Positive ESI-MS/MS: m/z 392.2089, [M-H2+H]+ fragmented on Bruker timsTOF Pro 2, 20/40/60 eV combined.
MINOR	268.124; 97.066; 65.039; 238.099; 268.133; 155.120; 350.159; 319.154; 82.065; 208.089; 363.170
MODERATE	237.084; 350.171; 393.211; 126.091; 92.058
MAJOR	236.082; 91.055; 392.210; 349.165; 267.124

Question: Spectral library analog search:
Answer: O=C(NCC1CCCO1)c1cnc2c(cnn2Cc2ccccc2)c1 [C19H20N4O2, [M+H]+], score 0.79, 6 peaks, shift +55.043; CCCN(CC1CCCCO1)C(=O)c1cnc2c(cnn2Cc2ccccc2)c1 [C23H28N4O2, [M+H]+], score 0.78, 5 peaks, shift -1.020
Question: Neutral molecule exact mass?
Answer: 393.2165
Question: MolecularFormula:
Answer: C22H27N5O2
Question: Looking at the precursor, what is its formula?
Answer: C22H26N5O2+
Question: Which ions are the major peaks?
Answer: 349.165 C20H21N4O2+; 236.082 C14H10N3O+; 91.055 C7H7+
Question: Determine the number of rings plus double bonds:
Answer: 12
Question: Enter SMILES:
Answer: CN(C)C1(CNC(=O)c2cnc3c(cnn3Cc3ccccc3)c2)CCOCC1
